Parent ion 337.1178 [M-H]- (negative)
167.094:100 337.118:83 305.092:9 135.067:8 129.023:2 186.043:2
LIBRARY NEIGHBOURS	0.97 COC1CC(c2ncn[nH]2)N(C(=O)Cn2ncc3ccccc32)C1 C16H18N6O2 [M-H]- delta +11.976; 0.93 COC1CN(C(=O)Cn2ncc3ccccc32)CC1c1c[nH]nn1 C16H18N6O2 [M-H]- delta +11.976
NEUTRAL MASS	338.1258
FORMULA	C14H19ClN6O2
FRAGMENTS	305.092 C13H14ClN6O-; 167.094 C7H11N4O-; 135.067 C6H7N4-
SMILES	COC1CC(c2ncn[nH]2)N(C(=O)Cn2nc(C)c(Cl)c2C)C1
INSTRUMENT	Bruker timsTOF Pro 2
COLLISION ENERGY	20 eV
CCS	193.0
